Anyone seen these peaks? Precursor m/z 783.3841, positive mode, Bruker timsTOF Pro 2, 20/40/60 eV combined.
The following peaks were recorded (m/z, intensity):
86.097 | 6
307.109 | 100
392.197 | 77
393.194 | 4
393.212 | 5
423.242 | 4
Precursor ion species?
[2M+H]+
Q: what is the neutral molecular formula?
C23H25N3O3
What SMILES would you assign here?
O=C(Nc1ccccc1C(=O)NC1CCCC1)c1cccc(N2CCCC2=O)c1
